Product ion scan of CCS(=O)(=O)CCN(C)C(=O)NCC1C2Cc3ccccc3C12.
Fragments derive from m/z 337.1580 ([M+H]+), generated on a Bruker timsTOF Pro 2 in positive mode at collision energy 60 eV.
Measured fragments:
81.0011:20[CH5O2S+] 91.0554:3[C7H7+] 109.0322:11[C3H9O2S+] 115.0546:16[C9H7+] 121.0331:4[C4H9O2S+] 127.0546:18[C10H7+] 128.0626:100[C10H8+] 141.0705:9[C11H9+] 143.0857:17[C11H11+] 152.0743:3[C5H14NO2S+] 158.0970:9[C11H12N+]
